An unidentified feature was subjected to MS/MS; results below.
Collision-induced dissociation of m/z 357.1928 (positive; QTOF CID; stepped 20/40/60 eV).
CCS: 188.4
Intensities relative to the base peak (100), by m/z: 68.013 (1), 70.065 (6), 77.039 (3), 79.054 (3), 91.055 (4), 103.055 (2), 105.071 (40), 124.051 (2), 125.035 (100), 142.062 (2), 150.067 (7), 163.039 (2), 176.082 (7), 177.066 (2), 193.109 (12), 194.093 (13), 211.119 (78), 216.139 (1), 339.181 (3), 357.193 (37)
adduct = [M+H]+
formula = C19H24N4O3
smiles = CC(CC(=O)NC1CC(NC(=O)c2cc(O)n(C)n2)C1)c1ccccc1
